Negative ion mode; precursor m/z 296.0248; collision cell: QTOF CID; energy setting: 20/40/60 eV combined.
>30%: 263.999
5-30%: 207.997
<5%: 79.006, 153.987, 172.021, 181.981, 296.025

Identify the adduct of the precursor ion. [M-H]-. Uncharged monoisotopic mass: 297.0316. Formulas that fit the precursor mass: C14H13Cl2NO2 (-0.9 ppm), C12H9ClFN3O3 (+1.4 ppm), C8H10F3N5S2 (-3.0 ppm), C7H11F4NO5S (+9.0 ppm), C15H5F2N3O2 (-9.8 ppm); 60 CHNOPSFCl formulas within 10 ppm. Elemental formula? C12H9ClFN3O3. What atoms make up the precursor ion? C12H8ClFN3O3-. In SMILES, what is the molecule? COC(=O)c1[nH]ncc1NC(=O)c1ccc(F)c(Cl)c1.
